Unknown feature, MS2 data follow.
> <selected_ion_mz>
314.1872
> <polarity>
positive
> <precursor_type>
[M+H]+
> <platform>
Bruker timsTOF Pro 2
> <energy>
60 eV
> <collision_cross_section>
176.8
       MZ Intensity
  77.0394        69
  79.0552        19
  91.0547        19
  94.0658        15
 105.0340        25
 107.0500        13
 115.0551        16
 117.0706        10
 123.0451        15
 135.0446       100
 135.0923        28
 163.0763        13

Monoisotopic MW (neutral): 313.1790. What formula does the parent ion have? C18H24N3O2+. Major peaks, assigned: 135.0923 C8H11N2+; 135.0446 C8H7O2+; 123.0451 C7H7O2+; 115.0551 C9H7+; 105.0340 C7H5O+; 91.0547 C7H7+; 79.0552 C6H7+; 77.0394 C6H5+. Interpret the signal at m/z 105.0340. C7H5O+. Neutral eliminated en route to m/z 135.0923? C10H13NO2. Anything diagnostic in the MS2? 91.0547 = benzyl/tropylium; 77.0394 = phenyl. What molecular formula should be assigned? C18H23N3O2. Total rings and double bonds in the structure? 9. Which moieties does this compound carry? secondary amine, benzene ring, pyrimidine. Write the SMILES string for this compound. Cc1ncc(C(C)NCc2cccc3c2OCCCO3)c(C)n1.
